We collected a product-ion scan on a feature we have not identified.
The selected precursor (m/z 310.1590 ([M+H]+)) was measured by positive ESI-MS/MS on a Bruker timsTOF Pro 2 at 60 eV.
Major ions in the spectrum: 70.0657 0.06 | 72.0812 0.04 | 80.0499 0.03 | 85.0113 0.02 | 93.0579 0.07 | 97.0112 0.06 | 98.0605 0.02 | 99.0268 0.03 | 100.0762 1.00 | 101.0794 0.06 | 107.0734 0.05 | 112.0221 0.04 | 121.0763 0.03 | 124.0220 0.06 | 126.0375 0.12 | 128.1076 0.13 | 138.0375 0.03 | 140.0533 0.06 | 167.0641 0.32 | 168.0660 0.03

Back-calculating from [M+H]+, 310.1590 - 1.0073 yields a neutral mass of 309.1517 Da.
Mass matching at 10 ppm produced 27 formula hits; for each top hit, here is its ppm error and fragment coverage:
C12H24FN3O3S -1.7 ppm, 77%
C15H23N3O2S +2.0 ppm, 96%
C13H28NO3PS -3.3 ppm, 77%
C8H20FN9OS +7.0 ppm, 96%
Result: C15H23N3O2S (+2.0 ppm, RDBE 6). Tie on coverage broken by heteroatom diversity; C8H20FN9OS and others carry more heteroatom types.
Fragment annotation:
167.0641 C8H11N2S+, loss of C7H13NO2
128.1076 C7H14NO+, loss of C8H10N2OS
126.0375 C6H8NS+, loss of C9H16N2O2
100.0762 C5H10NO+, loss of C10H14N2OS; methylene-morpholinium
93.0579 C6H7N+, loss of C9H17N2O2S
Annotated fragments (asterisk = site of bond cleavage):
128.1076 *CCCN1CCOCC1
126.0375 *CCN(*)c1cccs1
100.0762 *CN1CCOCC1
The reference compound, O=C1CN(CCCN2CCOCC2)CCN1c1cccs1, has the formula C15H23N3O2S.
